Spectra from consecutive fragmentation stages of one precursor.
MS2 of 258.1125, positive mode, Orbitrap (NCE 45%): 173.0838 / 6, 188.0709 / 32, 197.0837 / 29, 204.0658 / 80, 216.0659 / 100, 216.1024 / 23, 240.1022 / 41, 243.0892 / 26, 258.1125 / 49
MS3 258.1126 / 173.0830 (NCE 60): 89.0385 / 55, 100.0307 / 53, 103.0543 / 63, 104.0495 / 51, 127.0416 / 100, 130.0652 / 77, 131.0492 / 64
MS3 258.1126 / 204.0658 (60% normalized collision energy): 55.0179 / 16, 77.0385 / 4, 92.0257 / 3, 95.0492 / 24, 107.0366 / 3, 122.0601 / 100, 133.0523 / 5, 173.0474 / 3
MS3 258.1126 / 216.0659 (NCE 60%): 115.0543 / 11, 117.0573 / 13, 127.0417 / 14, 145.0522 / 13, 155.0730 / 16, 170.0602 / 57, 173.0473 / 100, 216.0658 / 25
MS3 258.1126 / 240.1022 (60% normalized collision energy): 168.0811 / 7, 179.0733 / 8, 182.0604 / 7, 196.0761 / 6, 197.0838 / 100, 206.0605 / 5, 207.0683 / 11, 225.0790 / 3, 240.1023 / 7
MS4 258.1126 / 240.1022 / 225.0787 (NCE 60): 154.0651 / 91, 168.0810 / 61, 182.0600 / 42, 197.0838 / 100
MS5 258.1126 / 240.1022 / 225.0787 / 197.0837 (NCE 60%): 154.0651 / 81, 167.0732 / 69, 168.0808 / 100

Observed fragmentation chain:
C15H16NO3+, minus C4H5O2 gives C11H11NO+
C15H16NO3+, minus C4H6 gives C11H10NO3+
C15H16NO3+, minus C3H6 gives C12H10NO3+
C15H16NO3+, minus H2O gives C15H14NO2+, minus CH3 gives C14H11NO2+, minus CO gives C13H11NO+
Question: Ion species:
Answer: [M+H]+
Question: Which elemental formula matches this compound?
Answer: C15H15NO3
Question: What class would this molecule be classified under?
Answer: Quinolones and derivatives
Question: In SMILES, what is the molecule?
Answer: COc1ccc2[nH]c(=O)c3c(c2c1)OC(C)(C)C=C3
Question: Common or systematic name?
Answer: Haplamine
Question: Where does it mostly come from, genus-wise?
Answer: Haplophyllum
